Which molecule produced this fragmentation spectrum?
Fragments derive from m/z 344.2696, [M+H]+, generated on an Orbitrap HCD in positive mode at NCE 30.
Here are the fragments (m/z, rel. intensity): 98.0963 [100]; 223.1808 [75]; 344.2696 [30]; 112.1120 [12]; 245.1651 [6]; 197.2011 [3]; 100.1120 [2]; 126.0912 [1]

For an [M+H]+ ion, the uncharged species has mass 344.2696 - 1.0073 = 343.2623 Da.
Entry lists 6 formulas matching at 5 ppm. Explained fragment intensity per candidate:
C21H33N3O -0.1 ppm, 100%
C11H31F2N9O +1.1 ppm, 39%
C18H34FN3O2 -3.4 ppm, 97%
C14H30FN9 +4.4 ppm, 58%
C19H38NO2P -4.9 ppm, 58%
Top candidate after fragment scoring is C21H33N3O at -0.1 ppm with RDBE 7.
Explaining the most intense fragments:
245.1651 C15H21N2O+, loss of C6H13N
223.1808 C13H23N2O+, loss of C8H11N
112.1120 C7H14N+, loss of C14H20N2O
98.0963 C6H12N+, loss of C15H22N2O
Taken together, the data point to Cc1cccc(NC(=O)N2CCC(CN3CCCC(C)C3)CC2)c1C (C21H33N3O).
